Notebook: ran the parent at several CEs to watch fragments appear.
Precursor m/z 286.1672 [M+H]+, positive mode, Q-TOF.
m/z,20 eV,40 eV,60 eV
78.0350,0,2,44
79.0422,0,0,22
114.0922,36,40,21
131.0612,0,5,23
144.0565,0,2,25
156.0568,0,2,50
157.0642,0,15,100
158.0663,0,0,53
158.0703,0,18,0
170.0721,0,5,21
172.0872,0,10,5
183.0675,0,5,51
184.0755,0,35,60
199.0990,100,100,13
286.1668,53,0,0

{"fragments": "199.0990 C11H11N4+, 183.0675 C10H7N4+, 172.0872 C10H10N3+, 170.0721 C10H8N3+, 158.0703 C9H8N3+, 156.0568 C9H6N3+, 144.0565 C8H6N3+, 131.0612 C8H7N2+", "formula": "C15H19N5O", "smiles": "C1CN(CCN(C)c2nc3ccccn3c2C#N)CCO1", "name": "2-{methyl[2-(morpholin-4-yl)ethyl]amino}imidazo[1,2-a]pyridine-3-carbonitrile"}
